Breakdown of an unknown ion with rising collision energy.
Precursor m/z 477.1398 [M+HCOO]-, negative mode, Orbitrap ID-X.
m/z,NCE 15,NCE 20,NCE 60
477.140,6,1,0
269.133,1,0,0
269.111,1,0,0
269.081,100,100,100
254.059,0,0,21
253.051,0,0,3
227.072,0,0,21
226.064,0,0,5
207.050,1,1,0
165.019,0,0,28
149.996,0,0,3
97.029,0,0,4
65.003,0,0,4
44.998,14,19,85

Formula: C22H24O9
Smiles: O1C(CO)C(O)C(O)C(O)C1Oc1cc(OC)c2c(c1)OC(c1ccccc1)CC2=O
Name: 5-MethoxyPinocembroside
